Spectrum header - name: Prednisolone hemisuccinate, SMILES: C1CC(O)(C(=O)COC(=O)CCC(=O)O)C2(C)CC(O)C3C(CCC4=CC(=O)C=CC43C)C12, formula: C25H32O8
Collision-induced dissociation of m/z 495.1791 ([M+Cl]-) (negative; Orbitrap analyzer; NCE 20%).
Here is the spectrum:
HIGH (>30%): 329.1745 | MID (5-30%): 307.1441 359.1848 459.2008 [C25H31O8-] | LOW (<5%): 327.1587 365.1025 [C21H17O6-]
